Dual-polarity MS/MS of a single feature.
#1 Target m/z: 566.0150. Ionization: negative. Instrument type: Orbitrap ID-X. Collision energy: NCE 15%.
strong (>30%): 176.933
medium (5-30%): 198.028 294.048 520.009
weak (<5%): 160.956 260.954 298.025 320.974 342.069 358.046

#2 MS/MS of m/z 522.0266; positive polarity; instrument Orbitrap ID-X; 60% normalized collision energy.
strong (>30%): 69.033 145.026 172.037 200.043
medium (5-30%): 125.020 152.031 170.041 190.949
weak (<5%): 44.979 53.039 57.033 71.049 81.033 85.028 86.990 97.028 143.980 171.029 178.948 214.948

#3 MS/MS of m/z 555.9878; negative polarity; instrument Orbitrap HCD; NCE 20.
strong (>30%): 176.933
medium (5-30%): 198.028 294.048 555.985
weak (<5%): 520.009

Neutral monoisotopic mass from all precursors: 521.0168 from 566.0150 as [M+HCOO]-, 521.0193 from 522.0266 as [M+H]+, 521.0184 from 555.9878 as [M+Cl]-.
- Chemical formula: C20H16Cl2F3N3O4S
- Assign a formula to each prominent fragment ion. from the [M+Cl]- precursor, 176.933 C6H3Cl2S-
- Report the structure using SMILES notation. OCC1OC(Sc2ccc(Cl)c(Cl)c2)C(O)C(n2cc(-c3cc(F)c(F)c(F)c3)nn2)C1O
